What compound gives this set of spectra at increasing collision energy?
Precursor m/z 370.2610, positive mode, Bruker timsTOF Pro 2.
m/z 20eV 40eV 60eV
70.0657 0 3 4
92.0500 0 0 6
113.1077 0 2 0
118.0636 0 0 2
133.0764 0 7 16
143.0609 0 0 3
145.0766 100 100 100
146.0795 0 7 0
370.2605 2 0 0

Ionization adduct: [M+H]+
Assign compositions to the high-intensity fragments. 145.0766 C9H9N2+, 133.0764 C8H9N2+
Elemental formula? C21H31N5O
Structure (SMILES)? Cc1cccn2c(CN3CCC(NC(=O)NC4CCCCC4)CC3)cnc12
